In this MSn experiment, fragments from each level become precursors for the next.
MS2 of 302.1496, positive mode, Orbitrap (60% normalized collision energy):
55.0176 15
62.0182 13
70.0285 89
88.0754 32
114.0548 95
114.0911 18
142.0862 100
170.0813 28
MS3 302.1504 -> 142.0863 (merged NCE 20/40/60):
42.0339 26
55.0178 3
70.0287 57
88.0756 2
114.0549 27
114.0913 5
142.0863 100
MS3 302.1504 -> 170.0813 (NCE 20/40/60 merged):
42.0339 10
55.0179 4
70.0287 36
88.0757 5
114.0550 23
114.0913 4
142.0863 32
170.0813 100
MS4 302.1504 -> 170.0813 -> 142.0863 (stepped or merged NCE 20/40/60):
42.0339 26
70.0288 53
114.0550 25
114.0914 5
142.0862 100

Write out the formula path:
C16H20N3O3+ -(C9H8N2O)-> C7H12NO2+
Precursor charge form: [M+H]+. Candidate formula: C16H19N3O3. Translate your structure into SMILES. c1cccc(-c2noc(CCC(=O)N3CCOCC3)n2)c1C.
